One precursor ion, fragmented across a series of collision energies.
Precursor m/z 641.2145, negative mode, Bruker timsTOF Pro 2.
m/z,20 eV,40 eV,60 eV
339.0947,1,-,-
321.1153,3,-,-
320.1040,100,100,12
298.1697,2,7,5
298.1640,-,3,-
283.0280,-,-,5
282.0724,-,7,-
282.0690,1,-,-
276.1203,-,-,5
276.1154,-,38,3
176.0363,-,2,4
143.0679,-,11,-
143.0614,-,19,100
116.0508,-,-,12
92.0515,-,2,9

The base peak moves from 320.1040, C18H14N3O3-, at the lowest energy to 143.0614, C9H7N2-, at the highest.
Q: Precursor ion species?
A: [2M-H]-
Q: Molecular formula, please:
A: C18H15N3O3
Q: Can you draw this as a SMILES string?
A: Cc1ccc(C(=O)O)cc1NC(=O)c1cnn(-c2ccccc2)c1
